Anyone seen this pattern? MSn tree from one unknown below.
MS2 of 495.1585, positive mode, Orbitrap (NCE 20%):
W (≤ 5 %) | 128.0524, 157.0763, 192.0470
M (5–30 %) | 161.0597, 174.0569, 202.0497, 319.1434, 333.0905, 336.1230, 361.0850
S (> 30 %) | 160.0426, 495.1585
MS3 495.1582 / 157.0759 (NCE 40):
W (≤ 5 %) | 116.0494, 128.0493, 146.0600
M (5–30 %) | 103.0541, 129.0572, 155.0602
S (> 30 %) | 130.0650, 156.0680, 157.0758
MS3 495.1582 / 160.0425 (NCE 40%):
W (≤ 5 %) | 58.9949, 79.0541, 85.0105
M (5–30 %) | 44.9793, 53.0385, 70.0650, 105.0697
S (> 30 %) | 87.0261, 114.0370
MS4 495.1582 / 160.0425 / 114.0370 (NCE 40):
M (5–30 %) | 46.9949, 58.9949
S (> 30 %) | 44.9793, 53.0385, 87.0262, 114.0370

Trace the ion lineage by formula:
C26H27N2O6S+, minus C16H18O6S gives C10H9N2+
C26H27N2O6S+, minus C20H17NO4 gives C6H10NO2S+, minus CH2O2 gives C5H8NS+
Q: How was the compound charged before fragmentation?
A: [M+H]+
Q: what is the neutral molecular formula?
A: C26H26N2O6S
Q: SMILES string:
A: OC(=O)C1N2C(=O)C(NC(=O)C(C(=O)Oc3ccc4c(c3)CCC4)c3ccccc3)C2SC1(C)C
Q: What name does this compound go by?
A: Carindacillin
